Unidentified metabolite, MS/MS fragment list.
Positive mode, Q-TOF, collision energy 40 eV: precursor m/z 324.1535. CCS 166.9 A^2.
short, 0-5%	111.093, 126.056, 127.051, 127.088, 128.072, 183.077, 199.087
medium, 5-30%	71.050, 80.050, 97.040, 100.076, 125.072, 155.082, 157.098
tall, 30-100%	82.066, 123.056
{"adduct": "[M+H]+", "neutral_mass": "323.1457", "formula": "C13H20F3N3O3", "groups": "lactam, urea, piperidine, morpholine, trifluoromethyl", "smiles": "CC(C)C(NC(=O)N1CCC2OCC(=O)NC2C1)C(F)(F)F"}
